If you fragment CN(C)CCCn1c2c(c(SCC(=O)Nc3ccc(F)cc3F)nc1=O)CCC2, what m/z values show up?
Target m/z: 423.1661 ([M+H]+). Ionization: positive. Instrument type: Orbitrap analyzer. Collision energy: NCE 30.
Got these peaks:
> 58.065 / 5% (C3H8N+)
> 84.080 / 100% (C5H10N+)
> 86.096 / 89% (C5H12N+)
> 249.069 / 2% (C12H13N2O2S+)
> 294.127 / 14% (C14H20N3O2S+)
> 378.108 / 17% (C18H18F2N3O2S+)
> 423.165 / 3% (C20H25F2N4O2S+)
